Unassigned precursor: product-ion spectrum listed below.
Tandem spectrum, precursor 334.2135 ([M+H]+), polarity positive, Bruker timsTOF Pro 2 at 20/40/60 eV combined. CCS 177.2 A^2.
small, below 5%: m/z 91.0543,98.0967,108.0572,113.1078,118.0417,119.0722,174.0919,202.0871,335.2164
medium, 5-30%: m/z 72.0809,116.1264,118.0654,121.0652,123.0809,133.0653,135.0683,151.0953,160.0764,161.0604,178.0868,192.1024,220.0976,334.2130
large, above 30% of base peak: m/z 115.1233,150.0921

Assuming [M+H]+, what neutral mass results? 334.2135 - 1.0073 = 333.2062 Da.
18 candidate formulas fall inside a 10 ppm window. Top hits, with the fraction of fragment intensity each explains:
C11H27N9OS +0.9 ppm, 70%
C18H27N3O3 +2.9 ppm, 95%
C11H24FN9O2 +7.6 ppm, 67%
C13H25F2N7O -7.9 ppm, 67%
Most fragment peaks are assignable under C18H27N3O3, so it is kept (+2.9 ppm, RDBE 7).
Fragment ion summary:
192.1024 C11H14NO2+, loss of C7H14N2O
178.0868 C10H12NO2+, loss of C8H16N2O
150.0921 C9H12NO+, loss of C9H16N2O2
118.0654 C8H8N+, loss of C10H20N2O3
115.1233 C6H15N2+, loss of C12H13NO3
Suggested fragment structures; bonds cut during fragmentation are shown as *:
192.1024 *C(Cc1cccc(OC)c1)NC(C)=O
150.0921 *NC(*)Cc1cccc(OC)c1
115.1233 *N1CCN(C)CC1C
Conclusion: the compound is C1CN(C)CC(C)N1C(=O)C(Cc1cccc(OC)c1)NC(C)=O, formula C18H27N3O3.
